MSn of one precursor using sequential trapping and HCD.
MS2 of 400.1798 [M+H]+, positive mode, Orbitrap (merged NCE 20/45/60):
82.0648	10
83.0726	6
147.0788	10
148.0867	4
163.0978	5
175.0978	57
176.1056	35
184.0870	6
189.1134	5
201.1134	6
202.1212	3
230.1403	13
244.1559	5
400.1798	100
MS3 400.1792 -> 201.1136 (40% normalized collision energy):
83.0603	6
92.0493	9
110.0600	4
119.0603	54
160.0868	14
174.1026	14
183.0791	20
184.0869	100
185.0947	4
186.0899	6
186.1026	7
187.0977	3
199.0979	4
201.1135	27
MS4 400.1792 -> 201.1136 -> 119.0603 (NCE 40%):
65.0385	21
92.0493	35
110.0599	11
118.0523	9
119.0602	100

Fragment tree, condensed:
C20H26N5O2S+ -(C9H13NO2S)-> C11H13N4+
FORMULA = C20H25N5O2S
SMILES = Cc1cc(N2CCC(N(C)S(=O)(=O)Cc3ccccc3)C2)n2nc(C)cc2n1
